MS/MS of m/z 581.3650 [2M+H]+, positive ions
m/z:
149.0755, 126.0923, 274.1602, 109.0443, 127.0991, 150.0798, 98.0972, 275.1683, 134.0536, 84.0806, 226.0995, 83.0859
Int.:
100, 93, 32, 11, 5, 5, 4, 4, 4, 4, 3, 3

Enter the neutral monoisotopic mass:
290.1794
Which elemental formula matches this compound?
C17H23FN2O
Elemental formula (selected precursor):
C34H47F2N4O2+
Fragment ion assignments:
274.1602 C17H21FNO+, 149.0755 C10H10F+, 126.0923 C7H12NO+, 109.0443 C7H6F+, 98.0972 C6H12N+
Unsaturation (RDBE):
7
Proposed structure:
CC1(C)NC(=O)CCC1NC1CC(c2cccc(F)c2)C1
Name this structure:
5-{[3-(3-fluorophenyl)cyclobutyl]amino}-6,6-dimethylpiperidin-2-one
Instrument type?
Bruker timsTOF Pro 2
Which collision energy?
60 eV
Collision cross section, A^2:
236.6
